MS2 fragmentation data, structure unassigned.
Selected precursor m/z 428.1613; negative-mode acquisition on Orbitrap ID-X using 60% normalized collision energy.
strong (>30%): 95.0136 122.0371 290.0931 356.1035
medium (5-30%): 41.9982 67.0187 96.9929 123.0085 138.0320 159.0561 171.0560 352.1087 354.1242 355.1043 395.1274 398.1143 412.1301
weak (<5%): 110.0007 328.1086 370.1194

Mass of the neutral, [M-H]- basis: 428.1613 + 1.0073 = 429.1686 Da
For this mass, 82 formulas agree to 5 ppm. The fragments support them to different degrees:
C15H21F2N9O4 +0.3 ppm, 98%
C25H23N3O4 -0.7 ppm, 98%
C16H25FN7O4P -0.9 ppm, 98%
C19H24N7O3P +1.8 ppm, 98%
Fragment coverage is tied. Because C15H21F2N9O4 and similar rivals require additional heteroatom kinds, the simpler C25H23N3O4 is chosen (-0.7 ppm; RDBE 16).
How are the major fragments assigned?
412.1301 C24H18N3O4-, loss of CH4
398.1143 C23H16N3O4-, loss of C2H6
395.1274 C24H17N3O3-, loss of CH5O
370.1194 C22H16N3O3-, loss of C3H6O
354.1242 C22H16N3O2-, loss of C3H6O2
352.1087 C22H14N3O2-, loss of C3H8O2
290.0931 C17H12N3O2-, loss of C8H10O2
159.0561 C9H7N2O-, loss of C16H15NO3
41.9982 CNO-, loss of C24H22N2O3; cyanate
Bond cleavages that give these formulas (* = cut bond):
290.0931 *C(=O)Nc1ccc(-n2c(C)nc3ccccc3c2=O)cc1C
159.0561 *n1c(C)nc2ccccc2c1=O
Record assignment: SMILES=COc1cc(OC)cc(C(=O)Nc2ccc(-n3c(C)nc4ccccc4c3=O)cc2C)c1; formula=C25H23N3O4
